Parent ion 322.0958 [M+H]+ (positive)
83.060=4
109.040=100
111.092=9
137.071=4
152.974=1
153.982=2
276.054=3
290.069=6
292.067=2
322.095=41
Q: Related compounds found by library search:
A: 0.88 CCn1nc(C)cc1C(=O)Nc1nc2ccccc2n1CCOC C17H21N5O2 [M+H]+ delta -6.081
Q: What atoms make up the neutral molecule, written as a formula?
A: C15H16ClN3O3
Q: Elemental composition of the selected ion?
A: C15H17ClN3O3+
Q: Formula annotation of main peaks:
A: 290.069 C14H13ClN3O2+, 276.054 C13H11ClN3O2+, 137.071 C7H9N2O+, 111.092 C6H11N2+, 109.040 C5H5N2O+, 83.060 C4H7N2+
Q: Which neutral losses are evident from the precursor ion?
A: CH4O (methanol) to 290.069
Q: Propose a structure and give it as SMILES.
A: CCn1nc(C)cc1C(=O)Nc1cc(Cl)cc(C(=O)OC)c1
Q: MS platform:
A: Bruker timsTOF Pro 2
Q: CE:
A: stepped 20/40/60 eV
Q: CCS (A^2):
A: 182.1
